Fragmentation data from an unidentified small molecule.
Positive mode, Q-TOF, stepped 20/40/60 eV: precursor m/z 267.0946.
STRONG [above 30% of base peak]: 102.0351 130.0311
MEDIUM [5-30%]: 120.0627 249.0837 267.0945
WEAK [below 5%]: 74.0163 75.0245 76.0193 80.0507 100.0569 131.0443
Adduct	[M+H]+
Formula	C13H12F2N2O2
Smiles	N#Cc1ccc(C(=O)N2CC(F)(F)CC2CO)cc1
Name	4-[4,4-difluoro-2-(hydroxymethyl)pyrrolidine-1-carbonyl]benzonitrile
